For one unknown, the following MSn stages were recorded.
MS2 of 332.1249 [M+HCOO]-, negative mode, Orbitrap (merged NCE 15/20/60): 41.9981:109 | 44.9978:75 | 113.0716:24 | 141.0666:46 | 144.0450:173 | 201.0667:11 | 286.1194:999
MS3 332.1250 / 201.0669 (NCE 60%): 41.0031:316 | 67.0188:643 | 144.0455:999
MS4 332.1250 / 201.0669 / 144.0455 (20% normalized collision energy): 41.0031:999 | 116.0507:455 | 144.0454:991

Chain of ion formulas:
C16H18N3O5-, minus C5H9NO3 gives C11H9N2O2-, minus C2H3NO gives C9H6NO-
Question: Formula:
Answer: C15H17N3O3
Question: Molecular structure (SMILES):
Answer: O=C(CNC(=O)c1ccnc(-c2ccco2)c1)NC(C)C
